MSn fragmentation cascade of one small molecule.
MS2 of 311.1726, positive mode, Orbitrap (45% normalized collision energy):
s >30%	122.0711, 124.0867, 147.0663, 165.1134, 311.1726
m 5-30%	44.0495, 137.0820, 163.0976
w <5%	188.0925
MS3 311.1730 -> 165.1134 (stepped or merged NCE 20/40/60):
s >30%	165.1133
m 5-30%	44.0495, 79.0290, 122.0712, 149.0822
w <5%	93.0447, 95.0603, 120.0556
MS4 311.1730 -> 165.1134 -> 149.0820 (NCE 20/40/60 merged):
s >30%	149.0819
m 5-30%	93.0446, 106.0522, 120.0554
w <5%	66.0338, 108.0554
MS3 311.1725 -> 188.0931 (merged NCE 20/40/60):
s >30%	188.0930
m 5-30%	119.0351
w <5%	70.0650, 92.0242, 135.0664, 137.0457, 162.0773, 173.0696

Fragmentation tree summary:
C15H19N8+ -(C7H6N4)-> C8H13N4+ -(CH4)-> C7H9N4+
C15H19N8+ -(C6H9N3)-> C9H10N5+
{"adduct": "[M+H]+", "formula": "C15H18N8", "smiles": "CN(C)c1ccc(N2CCN(c3nccnc3C#N)CC2)nn1", "name": "3-{4-[6-(dimethylamino)pyridazin-3-yl]piperazin-1-yl}pyrazine-2-carbonitrile"}
